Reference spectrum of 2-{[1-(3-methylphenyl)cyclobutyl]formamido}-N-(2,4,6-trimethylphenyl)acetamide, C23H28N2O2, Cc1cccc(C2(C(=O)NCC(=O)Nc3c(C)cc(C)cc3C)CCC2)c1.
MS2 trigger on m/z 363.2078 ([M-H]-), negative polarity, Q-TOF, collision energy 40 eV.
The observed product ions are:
>30%: 217.0988, 134.0976, 200.0716, 189.1032
5-30%: 335.1763, 172.0771, 156.0822, 160.0771
Collision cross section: 196.6
